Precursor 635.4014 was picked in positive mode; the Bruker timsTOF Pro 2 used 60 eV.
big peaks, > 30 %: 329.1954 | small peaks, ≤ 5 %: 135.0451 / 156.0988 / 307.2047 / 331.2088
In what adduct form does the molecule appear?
[2M+Na]+
From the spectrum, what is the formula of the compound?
C16H26N4O2
Substructures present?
amide; pyrimidine
Structure, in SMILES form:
CC(C)(C)C(=O)NCCC(=O)Nc1cnc(C(C)(C)C)nc1
Known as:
N-{2-[(2-tert-butylpyrimidin-5-yl)carbamoyl]ethyl}-2,2-dimethylpropanamide
